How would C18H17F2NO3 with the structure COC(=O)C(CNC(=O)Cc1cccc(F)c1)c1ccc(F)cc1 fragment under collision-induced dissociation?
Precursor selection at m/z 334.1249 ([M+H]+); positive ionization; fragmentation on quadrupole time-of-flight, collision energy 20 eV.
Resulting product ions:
strong (>30%): 138.072 166.067 274.104 302.099
medium (5-30%): 109.045 121.045 198.093
weak (<5%): 149.040 181.066 334.126
Collision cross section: 170.0
